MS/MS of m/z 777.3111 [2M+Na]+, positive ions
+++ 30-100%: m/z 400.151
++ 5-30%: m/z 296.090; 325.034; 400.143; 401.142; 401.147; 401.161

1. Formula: C19H19N7O2
2. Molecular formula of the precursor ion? C38H38N14NaO4+
3. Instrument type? Bruker timsTOF Pro 2
4. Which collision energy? 60 eV
5. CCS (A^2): 267.1
